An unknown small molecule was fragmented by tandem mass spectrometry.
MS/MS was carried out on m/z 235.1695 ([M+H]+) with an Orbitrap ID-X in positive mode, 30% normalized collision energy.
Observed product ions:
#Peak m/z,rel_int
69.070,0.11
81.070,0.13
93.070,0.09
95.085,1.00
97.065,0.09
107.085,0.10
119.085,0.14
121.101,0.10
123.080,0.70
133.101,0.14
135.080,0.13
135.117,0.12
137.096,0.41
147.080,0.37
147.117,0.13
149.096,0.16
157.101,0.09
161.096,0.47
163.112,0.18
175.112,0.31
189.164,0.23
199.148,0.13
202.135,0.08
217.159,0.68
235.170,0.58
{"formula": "C15H22O2", "groups": "carboxylic acid", "name": "(1s,3as,5ar,8as)-1,7,7-Trimethyl-1,2,3,3a,5a,6,7,8-Octahydrocyclopenta[c]pentalene-4-Carboxylic Acid", "smiles": "CC1CCC2C(C(=O)O)=CC3CC(C)(C)CC132"}
